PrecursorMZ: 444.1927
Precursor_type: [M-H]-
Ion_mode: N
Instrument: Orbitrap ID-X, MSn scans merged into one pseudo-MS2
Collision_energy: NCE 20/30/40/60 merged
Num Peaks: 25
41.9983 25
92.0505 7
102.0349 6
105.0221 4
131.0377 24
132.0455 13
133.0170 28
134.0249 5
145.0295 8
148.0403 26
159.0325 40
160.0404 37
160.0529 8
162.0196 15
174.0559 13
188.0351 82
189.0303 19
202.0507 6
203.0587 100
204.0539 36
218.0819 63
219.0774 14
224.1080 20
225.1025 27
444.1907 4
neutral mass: 445.2002
formula: C26H27N3O4
fragments: 218.0819 C12H12NO3-; 203.0587 C11H9NO3-; 159.0325 C9H5NO2-
smiles: COc1ccc(N2CC(NC(=O)NC(c3ccccc3)c3ccccc3)CC2=O)cc1OC
